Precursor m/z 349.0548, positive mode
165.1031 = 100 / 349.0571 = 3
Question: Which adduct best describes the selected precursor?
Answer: [M+H]+
Question: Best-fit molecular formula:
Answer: C16H17BrN2O2
Question: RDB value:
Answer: 9
Question: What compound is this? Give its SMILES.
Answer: N#CC1(C(=O)N2CCOc3ccc(Br)cc3C2)CCCC1
Question: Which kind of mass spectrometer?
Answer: Bruker timsTOF Pro 2
Question: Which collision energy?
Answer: 20 eV
Question: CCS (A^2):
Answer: 173.4
